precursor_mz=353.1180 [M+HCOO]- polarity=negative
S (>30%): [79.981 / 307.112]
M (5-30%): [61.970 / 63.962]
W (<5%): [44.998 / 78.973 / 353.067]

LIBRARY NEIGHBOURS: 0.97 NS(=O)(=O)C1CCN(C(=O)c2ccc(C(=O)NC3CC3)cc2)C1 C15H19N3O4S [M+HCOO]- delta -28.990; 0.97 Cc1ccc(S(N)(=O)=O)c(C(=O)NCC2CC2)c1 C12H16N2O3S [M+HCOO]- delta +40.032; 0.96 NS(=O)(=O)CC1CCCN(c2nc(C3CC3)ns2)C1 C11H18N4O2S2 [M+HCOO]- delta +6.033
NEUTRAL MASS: 308.1195
FORMULA: C15H20N2O3S
SMILES: Cc1cccc(C2(C(=O)N3CCC(S(N)(=O)=O)C3)CC2)c1
NAME: 1-[1-(3-methylphenyl)cyclopropanecarbonyl]pyrrolidine-3-sulfonamide
INSTRUMENT: Orbitrap ID-X
COLLISION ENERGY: stepped or merged NCE 15/20/60
